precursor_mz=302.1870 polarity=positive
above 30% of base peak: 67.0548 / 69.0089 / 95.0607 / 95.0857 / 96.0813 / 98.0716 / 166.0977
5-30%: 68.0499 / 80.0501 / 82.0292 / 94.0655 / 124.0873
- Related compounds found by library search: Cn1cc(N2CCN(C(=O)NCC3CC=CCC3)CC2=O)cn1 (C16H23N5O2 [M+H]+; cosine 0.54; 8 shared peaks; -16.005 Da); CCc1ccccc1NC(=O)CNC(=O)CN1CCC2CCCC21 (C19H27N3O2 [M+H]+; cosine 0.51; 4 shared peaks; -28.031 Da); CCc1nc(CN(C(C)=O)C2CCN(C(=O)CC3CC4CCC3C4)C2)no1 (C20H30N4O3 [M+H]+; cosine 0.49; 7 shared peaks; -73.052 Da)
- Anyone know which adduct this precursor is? [M+H]+
- Candidate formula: C17H23N3O2
- Precursor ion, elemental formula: C17H24N3O2+
- Assign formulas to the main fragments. 166.0977 C8H12N3O+; 96.0813 C6H10N+; 95.0857 C7H11+; 95.0607 C5H7N2+; 94.0655 C6H8N+; 69.0089 C2HN2O+; 68.0499 C4H6N+; 67.0548 C5H7+
- 2D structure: O=C1CC(c2noc(CC3CC4CCC3C4)n2)CN1C1CC1
- Instrument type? Bruker timsTOF Pro 2
- Energy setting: 60 eV
- Collision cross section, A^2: 179.9
